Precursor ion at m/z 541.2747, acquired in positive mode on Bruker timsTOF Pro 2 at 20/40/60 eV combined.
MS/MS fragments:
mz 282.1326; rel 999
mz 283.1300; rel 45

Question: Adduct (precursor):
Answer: [2M+Na]+
Question: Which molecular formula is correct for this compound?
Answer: C13H17N5O
